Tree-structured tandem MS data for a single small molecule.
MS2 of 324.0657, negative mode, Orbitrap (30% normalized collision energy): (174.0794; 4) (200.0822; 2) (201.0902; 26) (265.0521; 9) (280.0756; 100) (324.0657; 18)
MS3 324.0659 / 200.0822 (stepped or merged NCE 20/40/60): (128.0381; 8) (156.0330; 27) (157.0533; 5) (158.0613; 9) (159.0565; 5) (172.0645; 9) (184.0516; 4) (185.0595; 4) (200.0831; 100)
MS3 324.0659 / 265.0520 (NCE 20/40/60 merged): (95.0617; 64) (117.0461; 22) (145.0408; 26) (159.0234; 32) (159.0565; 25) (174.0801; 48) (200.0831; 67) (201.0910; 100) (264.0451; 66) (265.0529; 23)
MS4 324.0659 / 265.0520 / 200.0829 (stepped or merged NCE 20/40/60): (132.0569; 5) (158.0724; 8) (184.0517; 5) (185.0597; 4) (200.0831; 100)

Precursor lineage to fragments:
C13H14N3O5S-, minus C2H3O2 gives C11H11N3O3S-
Which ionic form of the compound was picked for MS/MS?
[M-H]-
Give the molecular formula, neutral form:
C13H15N3O5S
Identify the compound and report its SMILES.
COc1ccc(C(=O)O)c(NS(=O)(=O)c2cn(C)nc2C)c1
